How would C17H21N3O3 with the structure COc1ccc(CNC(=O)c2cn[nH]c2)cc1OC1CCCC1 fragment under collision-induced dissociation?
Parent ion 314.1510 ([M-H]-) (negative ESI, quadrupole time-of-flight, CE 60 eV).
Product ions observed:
DOMINANT: 109.0299, 136.0409
INTERMEDIATE: 67.0301, 81.0346, 92.0508, 93.0355, 108.0454, 134.0245, 148.0388, 150.0557
MINOR: 107.0369, 120.0459
CCS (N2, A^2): 179.3
